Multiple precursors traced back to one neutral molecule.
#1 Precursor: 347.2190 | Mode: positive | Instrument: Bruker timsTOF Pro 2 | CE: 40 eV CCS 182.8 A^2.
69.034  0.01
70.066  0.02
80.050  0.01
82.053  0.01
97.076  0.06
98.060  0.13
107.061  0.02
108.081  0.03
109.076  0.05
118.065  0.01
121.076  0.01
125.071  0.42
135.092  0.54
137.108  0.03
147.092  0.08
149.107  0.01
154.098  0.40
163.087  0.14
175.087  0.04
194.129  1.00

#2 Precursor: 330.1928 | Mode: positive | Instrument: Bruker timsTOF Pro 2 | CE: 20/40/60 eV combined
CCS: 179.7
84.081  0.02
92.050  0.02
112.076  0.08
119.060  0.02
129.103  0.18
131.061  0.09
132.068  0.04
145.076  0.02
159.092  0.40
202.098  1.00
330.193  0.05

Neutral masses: 329.1852 from 347.2190 as [M+NH4]+, 329.1855 from 330.1928 as [M+H]+.
MolecularFormula: C17H23N5O2. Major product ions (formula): from the [M+H]+ precursor, 202.098 C11H12N3O+, 159.092 C10H11N2+, 131.061 C8H7N2+, 129.103 C6H13N2O+, 112.076 C6H10NO+. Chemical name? N1-[3-(1H-1,3-benzodiazol-2-yl)propyl]piperidine-1,4-dicarboxamide. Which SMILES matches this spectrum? NC(=O)C1CCN(C(=O)NCCCc2nc3ccccc3[nH]2)CC1.
